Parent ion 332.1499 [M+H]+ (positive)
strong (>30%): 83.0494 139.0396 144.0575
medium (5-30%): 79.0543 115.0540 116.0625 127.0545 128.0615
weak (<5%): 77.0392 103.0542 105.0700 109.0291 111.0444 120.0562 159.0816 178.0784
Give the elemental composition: C18H21NO5. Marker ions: 77.0392 = phenyl. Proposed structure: COc1cccc(C2CC(O)CN2C(=O)c2oc(CO)cc2C)c1. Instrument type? Bruker timsTOF Pro 2. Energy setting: 60 eV. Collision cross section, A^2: 179.9.
